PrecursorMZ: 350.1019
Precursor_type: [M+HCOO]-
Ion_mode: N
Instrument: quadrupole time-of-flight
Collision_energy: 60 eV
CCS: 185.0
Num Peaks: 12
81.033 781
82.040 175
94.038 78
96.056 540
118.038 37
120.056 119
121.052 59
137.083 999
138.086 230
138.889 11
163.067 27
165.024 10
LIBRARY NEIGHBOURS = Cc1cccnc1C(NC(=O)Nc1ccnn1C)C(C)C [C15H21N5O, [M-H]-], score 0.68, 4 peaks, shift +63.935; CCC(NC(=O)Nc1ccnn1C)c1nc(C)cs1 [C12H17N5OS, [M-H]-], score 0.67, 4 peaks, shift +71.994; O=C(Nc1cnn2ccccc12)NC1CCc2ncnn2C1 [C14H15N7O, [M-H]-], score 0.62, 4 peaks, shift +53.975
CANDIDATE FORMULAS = C14H15F4NO2 (-0.6 ppm), C10H21ClFNO6 (-1.5 ppm), C14H16ClN5O (-2.1 ppm), C20H13F2N (+6.9 ppm); 46 CHNOPSFCl formulas within 10 ppm
FORMULA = C14H16ClN5O
GROUPS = urea; benzene ring; aryl chloride
NAME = 1-[(3-chlorophenyl)methyl]-3-{5H,6H,7H,8H-[1,2,4]triazolo[1,5-a]pyridin-6-yl}urea
SMILES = O=C(NCc1cccc(Cl)c1)NC1CCc2ncnn2C1
